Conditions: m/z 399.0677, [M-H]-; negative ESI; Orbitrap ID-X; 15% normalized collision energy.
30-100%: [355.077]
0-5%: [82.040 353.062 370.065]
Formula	C19H17ClN4O2S
Fragments	370.065 C18H15ClN4OS-; 355.077 C18H16ClN4S-; 353.062 C18H14ClN4S-; 82.040 C3H4N3-
Groups	carboxylic acid, benzene ring, thiophene, aryl chloride
Smiles	c1(C)nnc2n1-c1sc(C)c(C)c1C(c1ccc(Cl)cc1)=NC2CC(=O)O
